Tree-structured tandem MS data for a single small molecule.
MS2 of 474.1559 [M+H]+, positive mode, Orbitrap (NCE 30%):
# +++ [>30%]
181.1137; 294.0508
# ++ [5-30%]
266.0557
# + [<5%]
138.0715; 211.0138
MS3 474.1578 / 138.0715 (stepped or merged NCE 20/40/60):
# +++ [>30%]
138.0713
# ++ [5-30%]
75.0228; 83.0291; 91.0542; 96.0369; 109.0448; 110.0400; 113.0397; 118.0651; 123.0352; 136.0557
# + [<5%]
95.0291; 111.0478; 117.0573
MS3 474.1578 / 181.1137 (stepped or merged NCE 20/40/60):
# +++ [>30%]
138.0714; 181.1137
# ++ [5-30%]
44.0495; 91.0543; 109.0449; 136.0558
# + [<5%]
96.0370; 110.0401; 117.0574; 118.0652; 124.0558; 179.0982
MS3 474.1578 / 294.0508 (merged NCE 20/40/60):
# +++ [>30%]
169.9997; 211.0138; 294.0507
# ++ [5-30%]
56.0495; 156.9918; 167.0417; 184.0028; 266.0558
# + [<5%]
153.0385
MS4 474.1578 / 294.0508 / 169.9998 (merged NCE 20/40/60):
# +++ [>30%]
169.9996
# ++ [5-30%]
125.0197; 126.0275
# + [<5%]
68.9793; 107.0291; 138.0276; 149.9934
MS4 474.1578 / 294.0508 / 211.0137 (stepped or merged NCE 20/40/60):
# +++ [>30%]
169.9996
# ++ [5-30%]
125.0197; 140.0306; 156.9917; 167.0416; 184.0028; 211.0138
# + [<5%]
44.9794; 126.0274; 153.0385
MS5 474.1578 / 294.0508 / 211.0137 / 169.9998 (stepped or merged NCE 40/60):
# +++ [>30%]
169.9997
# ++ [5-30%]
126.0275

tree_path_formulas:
C23H23F3N5OS+, minus C15H14F2N4OS gives C8H9FN+
C23H23F3N5OS+, minus C13H9F2N3OS gives C10H14FN2+
C23H23F3N5OS+, minus C10H13FN2 gives C13H10F2N3OS+
{"formula": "C23H22F3N5OS", "smiles": "CCc1nc2sc(C(c3ccc(F)c(F)c3)N3CCN(c4ccc(F)cc4)CC3)c(O)n2n1"}
